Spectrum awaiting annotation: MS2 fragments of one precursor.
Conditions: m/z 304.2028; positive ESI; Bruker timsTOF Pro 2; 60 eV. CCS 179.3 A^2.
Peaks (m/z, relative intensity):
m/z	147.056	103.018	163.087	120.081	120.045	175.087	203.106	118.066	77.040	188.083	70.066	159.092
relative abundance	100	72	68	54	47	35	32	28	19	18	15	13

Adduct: [M+H]+
Neutral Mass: 303.1947
Precursor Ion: C17H26N3O2+
Fragments: 175.087 C10H11N2O+; 163.087 C9H11N2O+; 147.056 C8H7N2O+; 120.081 C8H10N+; 120.045 C7H6NO+; 118.066 C8H8N+; 103.018 C7H3O+; 77.040 C6H5+
Diagnostic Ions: 77.040 = phenyl
Formula: C17H25N3O2
Rdbe: 7
Groups: amide; tertiary amine; aniline nitrogen; benzene ring; piperazine
Smiles: c1cc(C(N)=O)ccc1N1CCN(CC2CCCOC2)CC1
